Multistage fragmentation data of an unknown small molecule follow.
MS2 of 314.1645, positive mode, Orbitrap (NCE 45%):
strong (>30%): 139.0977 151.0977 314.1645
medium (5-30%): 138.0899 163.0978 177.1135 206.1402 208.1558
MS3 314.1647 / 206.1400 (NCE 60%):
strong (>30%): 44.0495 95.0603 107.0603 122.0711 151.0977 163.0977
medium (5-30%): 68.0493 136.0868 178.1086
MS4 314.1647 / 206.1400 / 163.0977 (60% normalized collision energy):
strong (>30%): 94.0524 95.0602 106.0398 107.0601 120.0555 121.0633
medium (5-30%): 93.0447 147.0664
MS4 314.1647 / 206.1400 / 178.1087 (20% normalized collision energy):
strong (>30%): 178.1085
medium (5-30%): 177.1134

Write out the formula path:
C13H24N5O2S+, minus C3H8O2S gives C10H16N5+, minus C2H5N gives C8H11N4+
C13H24N5O2S+, minus C3H8O2S gives C10H16N5+, minus C2H4 gives C8H12N5+
1. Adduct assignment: [M+H]+
2. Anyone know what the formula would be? C13H23N5O2S
3. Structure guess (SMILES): CCCS(=O)(=O)N1CCN(c2cc(N(C)C)cnn2)CC1
